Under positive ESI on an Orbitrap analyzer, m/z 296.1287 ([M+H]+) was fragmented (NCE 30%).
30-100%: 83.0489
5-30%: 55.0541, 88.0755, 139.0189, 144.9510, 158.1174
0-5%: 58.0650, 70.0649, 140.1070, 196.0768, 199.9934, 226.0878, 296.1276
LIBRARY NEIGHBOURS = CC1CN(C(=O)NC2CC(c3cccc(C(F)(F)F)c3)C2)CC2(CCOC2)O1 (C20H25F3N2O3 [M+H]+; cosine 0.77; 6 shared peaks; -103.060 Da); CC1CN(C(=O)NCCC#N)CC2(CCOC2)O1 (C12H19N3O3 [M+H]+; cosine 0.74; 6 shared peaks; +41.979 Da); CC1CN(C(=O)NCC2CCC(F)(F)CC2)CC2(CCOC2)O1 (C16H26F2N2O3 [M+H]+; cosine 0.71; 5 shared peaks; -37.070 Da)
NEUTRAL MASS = 295.1220
FORMULA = C15H18FNO4
SMILES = CC1CN(C(=O)c2c(O)cccc2F)CC2(CCOC2)O1
